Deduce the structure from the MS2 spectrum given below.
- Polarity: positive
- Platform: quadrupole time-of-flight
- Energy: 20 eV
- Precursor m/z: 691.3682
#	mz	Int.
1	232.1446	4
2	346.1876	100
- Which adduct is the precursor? [2M+H]+
- Neutral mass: 345.1801
- Any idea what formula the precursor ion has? C34H47N10O6+
- Top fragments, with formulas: 346.1876 C17H24N5O3+; 232.1446 C13H18N3O+
- What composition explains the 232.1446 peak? C13H18N3O+
- Provide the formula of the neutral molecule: C17H23N5O3
- Sum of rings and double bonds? 9
- Substructures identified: amide; methoxy; pyrazole
- Please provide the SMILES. C1CC1c1cc(C(=O)N2CCCCCC2c2noc(COC)n2)n[nH]1
- Compound: 1-(5-cyclopropyl-1H-pyrazole-3-carbonyl)-2-[5-(methoxymethyl)-1,2,4-oxadiazol-3-yl]azepane
